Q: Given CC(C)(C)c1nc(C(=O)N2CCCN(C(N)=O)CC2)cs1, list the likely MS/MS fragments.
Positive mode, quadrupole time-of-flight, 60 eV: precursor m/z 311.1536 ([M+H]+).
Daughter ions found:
Peak m/z = 168.049 111.986 83.991 278.096 167.065 264.080 152.017 238.066 155.028 195.060 186.058
height = 100 51 13 9 4 4 3 3 3 2 2
